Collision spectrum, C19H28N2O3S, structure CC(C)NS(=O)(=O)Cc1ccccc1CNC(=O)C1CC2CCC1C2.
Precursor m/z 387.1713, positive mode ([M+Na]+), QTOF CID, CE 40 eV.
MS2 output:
387.1728 | 100 <C19H28N2NaO3S+>
120.0813 | 26 <C8H10N+>
265.1445 | 23 <C16H20NNaO+>
95.0859 | 14 <C7H11+>
236.1055 | 10 <C14H15NNaO+>
198.0887 | 10 <C11H13NNaO+>
282.1472 | 6
199.0965 | 5 <C11H14NNaO+>
198.0427 | 5
242.1558 | 3
323.2089 | 3
200.0429 | 2
CCS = 194.8
